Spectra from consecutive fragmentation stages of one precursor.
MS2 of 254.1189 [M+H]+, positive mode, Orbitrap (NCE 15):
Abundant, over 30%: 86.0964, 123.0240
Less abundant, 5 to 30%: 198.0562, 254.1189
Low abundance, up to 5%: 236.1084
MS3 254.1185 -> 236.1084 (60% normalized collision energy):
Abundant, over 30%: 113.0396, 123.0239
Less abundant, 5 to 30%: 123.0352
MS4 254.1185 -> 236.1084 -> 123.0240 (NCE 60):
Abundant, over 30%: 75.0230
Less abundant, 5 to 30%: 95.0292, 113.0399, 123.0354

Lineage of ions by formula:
C13H17FNO3+ -(H2O)-> C13H15FNO2+ -(C6H11NO)-> C7H4FO+
1. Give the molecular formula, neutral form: C13H16FNO3
2. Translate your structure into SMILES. CCC(C)N(CC(=O)O)C(=O)c1ccc(F)cc1
